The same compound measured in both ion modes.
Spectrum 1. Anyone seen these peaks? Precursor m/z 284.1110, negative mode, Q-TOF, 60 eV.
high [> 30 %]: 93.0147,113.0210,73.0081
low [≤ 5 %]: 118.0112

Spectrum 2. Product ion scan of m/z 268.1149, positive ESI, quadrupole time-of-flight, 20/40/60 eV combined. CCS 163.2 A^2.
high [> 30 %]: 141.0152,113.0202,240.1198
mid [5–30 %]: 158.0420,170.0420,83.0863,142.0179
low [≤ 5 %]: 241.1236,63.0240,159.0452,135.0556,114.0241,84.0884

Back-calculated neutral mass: 285.1183 from 284.1110 as [M-H]-; 285.1182 from 268.1149 as [M+H-H2O]+.
Give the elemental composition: C14H17F2NO3
Give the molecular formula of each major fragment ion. from the [M+H-H2O]+ precursor, 240.1198 C13H16F2NO+, 170.0420 C8H6F2NO+, 158.0420 C7H6F2NO+, 141.0152 C7H3F2O+, 113.0202 C6H3F2+
Tentative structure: CCC(CC)(CNC(=O)c1cc(F)cc(F)c1)C(=O)O
